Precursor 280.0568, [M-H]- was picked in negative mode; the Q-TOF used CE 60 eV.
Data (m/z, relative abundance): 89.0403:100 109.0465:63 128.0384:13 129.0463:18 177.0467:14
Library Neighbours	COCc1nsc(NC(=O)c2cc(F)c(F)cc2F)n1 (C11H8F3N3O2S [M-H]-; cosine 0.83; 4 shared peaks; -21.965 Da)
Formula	C12H12FN3O2S
Precursor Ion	C12H11FN3O2S-
Fragments	109.0465 C7H6F-
Rdbe	8
Smiles	COCc1nsc(NC(=O)c2cc(C)ccc2F)n1
